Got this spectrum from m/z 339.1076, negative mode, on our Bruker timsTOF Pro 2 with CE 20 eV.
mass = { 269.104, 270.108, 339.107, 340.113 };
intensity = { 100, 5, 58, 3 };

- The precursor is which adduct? [M-H]-
- Candidate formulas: C15H15F3N4O2 (+0.5 ppm), C13H26ClN2O2PS (+2.2 ppm), C10H16ClF3N8 (+3.0 ppm), C12H22ClFN4O2S (+3.7 ppm), C10H22ClN6O3P (-9.0 ppm); 75 CHNOPSFCl formulas within 10 ppm
- Predicted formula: C15H15F3N4O2
- Formula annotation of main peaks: 269.104 C14H13N4O2-
- Annotation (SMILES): O=C(c1cccc(-c2ncn[nH]2)c1)N1CCCC(O)(C(F)(F)F)C1
- Compound: 1-[3-(1H-1,2,4-triazol-5-yl)benzoyl]-3-(trifluoromethyl)piperidin-3-ol
